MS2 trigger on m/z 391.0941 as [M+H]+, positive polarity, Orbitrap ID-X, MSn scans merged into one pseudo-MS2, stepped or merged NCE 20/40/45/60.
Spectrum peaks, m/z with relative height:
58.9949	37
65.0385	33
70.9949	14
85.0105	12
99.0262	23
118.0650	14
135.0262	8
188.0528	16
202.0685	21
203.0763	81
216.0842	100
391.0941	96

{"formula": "C19H19FN2O2S2", "precursor_ion": "C19H20FN2O2S2+", "fragments": "216.0842 C13H14NS+, 203.0763 C12H13NS+, 99.0262 C5H7S+", "groups": "sulfonamide, benzene ring, thiazole, aryl fluoride", "smiles": "Cc1cccc(-c2nc(C)c(CCNS(=O)(=O)c3ccccc3F)s2)c1"}
